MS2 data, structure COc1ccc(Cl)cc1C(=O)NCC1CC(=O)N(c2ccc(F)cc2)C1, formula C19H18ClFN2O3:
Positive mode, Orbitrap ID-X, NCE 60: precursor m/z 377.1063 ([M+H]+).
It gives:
mass/charge | 95.049 | 113.015 | 125.986 | 129.010 | 139.006 | 169.005 | 171.992
Relative intensity | 40 | 44 | 70 | 43 | 84 | 999 | 33
ann | - | C6H6Cl+ | C6H3ClO+ | C6H6ClO+ | - | C8H6ClO2+ | -
